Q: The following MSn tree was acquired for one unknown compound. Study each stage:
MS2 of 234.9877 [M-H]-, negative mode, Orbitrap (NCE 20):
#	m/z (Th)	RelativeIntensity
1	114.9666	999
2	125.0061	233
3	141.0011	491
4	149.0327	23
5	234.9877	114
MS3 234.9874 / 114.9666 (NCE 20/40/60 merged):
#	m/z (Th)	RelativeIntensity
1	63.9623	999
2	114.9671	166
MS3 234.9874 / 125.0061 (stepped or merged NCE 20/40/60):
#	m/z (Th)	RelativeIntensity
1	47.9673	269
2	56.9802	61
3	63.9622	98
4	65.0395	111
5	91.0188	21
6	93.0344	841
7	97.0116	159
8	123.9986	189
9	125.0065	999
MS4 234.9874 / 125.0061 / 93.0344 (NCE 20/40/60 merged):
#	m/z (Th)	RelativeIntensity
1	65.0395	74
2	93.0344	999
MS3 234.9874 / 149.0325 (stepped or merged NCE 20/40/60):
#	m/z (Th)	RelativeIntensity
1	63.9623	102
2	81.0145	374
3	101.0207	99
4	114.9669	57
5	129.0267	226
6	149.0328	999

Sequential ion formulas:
C8H5F2O4S-, minus C7H4O2 gives CHF2O2S-
C8H5F2O4S-, minus C2F2O3 gives C6H5OS-, minus S gives C6H5O-
- Based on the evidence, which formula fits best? C8H6F2O4S
- Deduced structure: O=C(O)c1cccc(S(=O)(=O)C(F)F)c1
